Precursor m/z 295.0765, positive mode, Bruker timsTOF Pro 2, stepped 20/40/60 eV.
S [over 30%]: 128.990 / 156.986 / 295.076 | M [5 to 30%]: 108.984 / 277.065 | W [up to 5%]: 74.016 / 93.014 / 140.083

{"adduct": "[M+H]+", "formula": "C13H12ClFN4O", "smiles": "c1(F)ccc(C(=O)Nc2nnc(C)n2C2CC2)c(Cl)c1", "name": "2-chloro-N-(4-cyclopropyl-5-methyl-4H-1,2,4-triazol-3-yl)-4-fluorobenzamide"}
